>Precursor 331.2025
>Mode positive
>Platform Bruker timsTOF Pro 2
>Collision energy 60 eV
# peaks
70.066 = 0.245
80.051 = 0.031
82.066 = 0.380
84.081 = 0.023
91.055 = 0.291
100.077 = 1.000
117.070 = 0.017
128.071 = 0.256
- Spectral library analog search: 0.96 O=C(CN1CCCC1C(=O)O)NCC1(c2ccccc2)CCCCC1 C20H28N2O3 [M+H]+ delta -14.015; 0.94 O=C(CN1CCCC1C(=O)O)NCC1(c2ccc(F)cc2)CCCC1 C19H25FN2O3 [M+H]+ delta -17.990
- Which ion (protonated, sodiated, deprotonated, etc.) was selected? [M+H]+
- Mass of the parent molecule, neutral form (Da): 330.1943
- Assigned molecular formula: C19H26N2O3
- Compute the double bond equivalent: 8
- What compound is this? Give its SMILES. O=C(CN1CCCC1C(=O)O)NCC1(c2ccccc2)CCCC1
